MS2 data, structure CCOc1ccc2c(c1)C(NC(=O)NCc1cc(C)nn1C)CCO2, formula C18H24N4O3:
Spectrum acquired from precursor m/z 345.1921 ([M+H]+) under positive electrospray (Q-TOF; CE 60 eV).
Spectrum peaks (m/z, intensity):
[77.0392; 29 C6H5+ / 91.0547; 23 C7H7+ / 93.0705; 21 C7H9+ / 97.0764; 20 C5H9N2+ / 103.0546; 43 C8H7+ / 109.0765; 100 C6H9N2+ / 121.0652; 61 C8H9O+ / 152.0822; 42 C7H10N3O+]
Ion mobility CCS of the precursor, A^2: 174.5
